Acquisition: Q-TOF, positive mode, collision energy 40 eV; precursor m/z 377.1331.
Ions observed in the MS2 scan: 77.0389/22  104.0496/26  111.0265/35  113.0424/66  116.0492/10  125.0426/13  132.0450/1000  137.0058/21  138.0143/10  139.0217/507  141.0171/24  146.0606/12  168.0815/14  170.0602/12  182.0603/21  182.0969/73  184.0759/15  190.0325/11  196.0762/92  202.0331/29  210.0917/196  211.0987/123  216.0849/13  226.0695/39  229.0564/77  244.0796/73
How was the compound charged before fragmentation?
[M+H]+
Composition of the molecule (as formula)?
C22H20N2O2S
Library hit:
N-(2-{[4-(cyanomethyl)phenoxy]methyl}phenyl)-4,5-dimethylthiophene-2-carboxamide
Output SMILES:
Cc1cc(C(=O)Nc2ccccc2COc2ccc(CC#N)cc2)sc1C
